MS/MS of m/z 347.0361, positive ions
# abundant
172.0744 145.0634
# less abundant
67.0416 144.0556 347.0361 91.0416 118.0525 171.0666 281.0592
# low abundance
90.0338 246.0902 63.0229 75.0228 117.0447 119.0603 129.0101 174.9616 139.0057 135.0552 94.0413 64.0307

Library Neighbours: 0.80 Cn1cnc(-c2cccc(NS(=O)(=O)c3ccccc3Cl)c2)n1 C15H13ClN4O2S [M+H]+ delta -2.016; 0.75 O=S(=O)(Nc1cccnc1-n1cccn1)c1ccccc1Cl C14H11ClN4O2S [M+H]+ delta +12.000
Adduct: [M+H]+
Formula: C15H11ClN4O2S
Smiles: O=S(=O)(Nc1ccc(-c2cncnc2)cn1)c1cccc(Cl)c1
Instrument: Orbitrap ID-X, MSn scans merged into one pseudo-MS2
Collision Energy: merged NCE 20/30/40/60
